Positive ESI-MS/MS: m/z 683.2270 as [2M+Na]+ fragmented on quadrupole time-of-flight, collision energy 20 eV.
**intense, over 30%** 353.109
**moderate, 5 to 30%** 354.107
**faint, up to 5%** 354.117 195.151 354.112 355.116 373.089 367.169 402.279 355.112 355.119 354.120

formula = C15H17F3N2O3
